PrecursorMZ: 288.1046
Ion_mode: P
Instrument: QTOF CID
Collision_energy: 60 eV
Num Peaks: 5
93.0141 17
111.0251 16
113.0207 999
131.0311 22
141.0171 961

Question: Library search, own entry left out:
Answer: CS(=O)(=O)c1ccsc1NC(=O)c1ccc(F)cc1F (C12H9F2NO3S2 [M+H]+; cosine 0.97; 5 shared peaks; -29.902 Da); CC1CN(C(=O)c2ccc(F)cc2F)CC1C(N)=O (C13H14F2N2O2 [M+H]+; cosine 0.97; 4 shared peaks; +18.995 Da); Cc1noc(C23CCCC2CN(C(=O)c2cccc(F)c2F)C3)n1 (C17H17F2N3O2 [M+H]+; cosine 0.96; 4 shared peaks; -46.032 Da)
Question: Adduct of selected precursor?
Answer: [M+H]+
Question: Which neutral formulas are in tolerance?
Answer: C13H15F2NO4 (+1.4 ppm), C9H17N7S2 (-4.7 ppm), C13H18FNO3S (-6.3 ppm), C10H15FN5O2P (+9.0 ppm), C13H16ClF2N3 (-9.6 ppm); 32 CHNOPSFCl formulas within 10 ppm
Question: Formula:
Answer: C13H15F2NO4
Question: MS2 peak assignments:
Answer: 141.0171 C6H5O4+; 113.0207 C6H3F2+
Question: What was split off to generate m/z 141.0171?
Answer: C7H11F2N
Question: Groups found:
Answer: ester, amide, alcohol, benzene ring, aryl fluoride
Question: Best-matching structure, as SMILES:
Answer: CCOC(=O)C(C)(O)CNC(=O)c1ccc(F)cc1F
